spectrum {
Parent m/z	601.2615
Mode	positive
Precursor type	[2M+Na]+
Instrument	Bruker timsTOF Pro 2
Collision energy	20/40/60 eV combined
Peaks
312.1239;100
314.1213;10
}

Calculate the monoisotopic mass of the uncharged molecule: 289.1348
Which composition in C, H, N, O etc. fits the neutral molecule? C13H23NO4S
